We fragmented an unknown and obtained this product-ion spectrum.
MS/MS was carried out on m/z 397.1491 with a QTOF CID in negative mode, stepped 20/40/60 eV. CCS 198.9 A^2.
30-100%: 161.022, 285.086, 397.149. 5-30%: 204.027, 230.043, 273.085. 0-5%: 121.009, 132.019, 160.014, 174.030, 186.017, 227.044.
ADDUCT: [M-H]-
FORMULA: C18H21F3N4O3
SMILES: CC(C)c1noc(CN2CCN(C(=O)c3ccc(C(F)(F)F)cc3O)CC2)n1
